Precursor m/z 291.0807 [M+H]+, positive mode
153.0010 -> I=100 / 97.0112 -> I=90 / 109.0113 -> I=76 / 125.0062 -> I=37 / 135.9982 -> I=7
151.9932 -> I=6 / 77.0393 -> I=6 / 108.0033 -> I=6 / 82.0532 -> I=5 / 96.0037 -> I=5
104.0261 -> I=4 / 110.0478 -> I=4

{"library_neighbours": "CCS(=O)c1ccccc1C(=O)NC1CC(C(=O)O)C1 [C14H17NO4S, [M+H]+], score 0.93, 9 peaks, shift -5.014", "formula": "C14H14N2O3S", "fragments": "153.0010 C7H5O2S+; 109.0113 C6H5S+; 97.0112 C5H5S+", "name": "2-(ethanesulfinyl)-N-(3-hydroxypyridin-2-yl)benzamide", "smiles": "CCS(=O)c1ccccc1C(=O)Nc1ncccc1O", "instrument": "Bruker timsTOF Pro 2", "collision_energy": "60 eV", "ccs": "156.9"}
